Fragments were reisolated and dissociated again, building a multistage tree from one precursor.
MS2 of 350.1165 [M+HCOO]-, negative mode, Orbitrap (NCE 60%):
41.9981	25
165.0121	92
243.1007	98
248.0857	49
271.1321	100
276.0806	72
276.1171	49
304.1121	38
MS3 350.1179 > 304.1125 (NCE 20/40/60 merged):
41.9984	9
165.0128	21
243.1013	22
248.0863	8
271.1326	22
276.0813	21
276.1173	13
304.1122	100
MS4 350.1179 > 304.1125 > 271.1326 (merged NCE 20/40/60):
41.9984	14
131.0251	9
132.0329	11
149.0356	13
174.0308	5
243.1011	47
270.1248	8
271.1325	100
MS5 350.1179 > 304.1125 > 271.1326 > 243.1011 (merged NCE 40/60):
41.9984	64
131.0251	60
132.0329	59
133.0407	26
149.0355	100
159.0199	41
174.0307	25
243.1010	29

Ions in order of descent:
C16H20N3O4S- -(CH2O2)-> C15H18N3O2S- -(HS)-> C15H17N3O2- -(C2H4)-> C13H13N3O2-
Which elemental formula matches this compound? C15H19N3O2S
Translate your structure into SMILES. CCC1(CNC(=O)c2cnc3c(c2)NC(=O)CS3)CCC1
